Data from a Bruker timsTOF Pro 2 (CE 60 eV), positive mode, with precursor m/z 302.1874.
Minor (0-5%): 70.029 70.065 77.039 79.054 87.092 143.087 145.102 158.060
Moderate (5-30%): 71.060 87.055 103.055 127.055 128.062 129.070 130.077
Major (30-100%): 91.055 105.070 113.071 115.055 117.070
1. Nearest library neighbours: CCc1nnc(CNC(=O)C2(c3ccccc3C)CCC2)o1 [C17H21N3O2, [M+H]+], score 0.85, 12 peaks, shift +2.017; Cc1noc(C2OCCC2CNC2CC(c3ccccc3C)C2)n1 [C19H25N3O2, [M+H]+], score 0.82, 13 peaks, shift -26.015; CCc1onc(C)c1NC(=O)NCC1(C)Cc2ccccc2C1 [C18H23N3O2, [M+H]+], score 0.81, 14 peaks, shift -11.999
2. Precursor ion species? [M+H]+
3. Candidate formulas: C9H25ClFN7O (+2.7 ppm), C17H23N3O2 (+3.6 ppm), C14H27ClF3N (+5.7 ppm), C12H23F4N3O (+8.0 ppm), C22H23N (-9.7 ppm); 17 CHNOPSFCl formulas within 10 ppm
4. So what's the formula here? C17H23N3O2
5. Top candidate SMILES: c1ccc(C2(CNC(=O)N3CCNC(=O)C3C)CC2)c(C)c1
